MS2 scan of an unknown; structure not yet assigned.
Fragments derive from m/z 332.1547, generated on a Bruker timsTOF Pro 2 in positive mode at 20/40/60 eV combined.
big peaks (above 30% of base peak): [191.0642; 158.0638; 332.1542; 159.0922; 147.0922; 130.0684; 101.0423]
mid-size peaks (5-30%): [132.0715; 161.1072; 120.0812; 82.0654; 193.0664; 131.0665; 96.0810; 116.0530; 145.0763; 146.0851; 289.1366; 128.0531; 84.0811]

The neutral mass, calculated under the [M+H]+ assumption, is 332.1547 - 1.0073 = 331.1474 Da.
Within 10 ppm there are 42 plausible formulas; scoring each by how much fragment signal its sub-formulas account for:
C13H22FN5O2S -1.2 ppm, 98%
C8H23ClFN9S +1.4 ppm, 80%
C16H21N5OS +2.2 ppm, 98%
C14H26N3O2PS -2.8 ppm, 96%
Coverage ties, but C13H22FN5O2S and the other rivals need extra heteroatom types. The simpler C16H21N5OS is right (+2.2 ppm; RDBE 9).
Key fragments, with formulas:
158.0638 C7H12NOS+, loss of C9H10N4
130.0684 C6H12NS+, loss of C10H10N4O
101.0423 C5H9S+, loss of C11H13N5O
96.0810 C6H10N+, loss of C10H12N4OS
82.0654 C5H8N+, loss of C11H14N4OS
Matched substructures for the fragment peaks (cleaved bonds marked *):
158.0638 *CSC1CCCCNC1=O
Our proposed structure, Cc1cccc(C)c1-n1nnnc1CSC1CCCCNC1=O, matches the formula C16H21N5OS.
